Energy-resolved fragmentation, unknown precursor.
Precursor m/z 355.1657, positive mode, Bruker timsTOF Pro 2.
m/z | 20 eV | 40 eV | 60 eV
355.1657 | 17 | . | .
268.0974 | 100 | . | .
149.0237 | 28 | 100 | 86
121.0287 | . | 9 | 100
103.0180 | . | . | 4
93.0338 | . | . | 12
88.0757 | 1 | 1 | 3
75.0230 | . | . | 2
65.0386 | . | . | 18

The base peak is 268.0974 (C16H14NO3+) when the collision energy is low and 121.0287 (C7H5O2+) when it is high.
{"adduct": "[M+H]+", "fragments": "268.0974 C16H14NO3+; 149.0237 C8H5O3+; 121.0287 C7H5O2+; 93.0338 C6H5O+", "formula": "C20H22N2O4", "smiles": "O=C(O)c1cccc(C(=O)NCC(c2ccccc2)N2CCOCC2)c1"}
